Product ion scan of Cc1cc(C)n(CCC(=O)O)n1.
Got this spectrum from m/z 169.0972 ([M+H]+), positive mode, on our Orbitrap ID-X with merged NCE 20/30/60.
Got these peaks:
strong (>30%): 97.0758 169.0971 151.0865
medium (5-30%): 55.0177 109.0759 73.0282 125.1070 56.0493
weak (<5%): 68.0492 141.0657 83.0601 42.0338 127.0499
